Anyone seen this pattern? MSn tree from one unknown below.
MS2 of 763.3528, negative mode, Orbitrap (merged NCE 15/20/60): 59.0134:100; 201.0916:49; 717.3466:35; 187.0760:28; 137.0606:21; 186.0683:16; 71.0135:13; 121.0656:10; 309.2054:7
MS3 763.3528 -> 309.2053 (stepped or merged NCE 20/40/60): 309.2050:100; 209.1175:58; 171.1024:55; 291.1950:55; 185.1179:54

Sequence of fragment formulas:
C39H55O15- -(C21H26O11)-> C18H29O4-
adduct: [M+HCOO]-
formula: C38H54O13
class: Steroidal glycosides
smiles: CC(=O)OC(C)(C)C=CC(=O)C(C)(O)C1C(O)CC2(C)C3CC=C4C(C=C(OC5OC(CO)C(O)C(O)C5O)C(=O)C4(C)C)C3(C)C(=O)CC12C
